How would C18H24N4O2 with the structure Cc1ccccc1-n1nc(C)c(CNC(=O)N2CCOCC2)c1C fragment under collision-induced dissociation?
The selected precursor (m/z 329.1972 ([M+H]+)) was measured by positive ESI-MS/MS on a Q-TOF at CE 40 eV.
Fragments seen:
**major, over 30%** 242.129 [C14H16N3O+]
**moderate, 5 to 30%** 199.124 [C13H15N2+],187.123 [C12H15N2+],158.097
**minor, up to 5%** 185.107 [C12H13N2+],184.100 [C12H12N2+],171.091 [C11H11N2+]
Collision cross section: 182.6
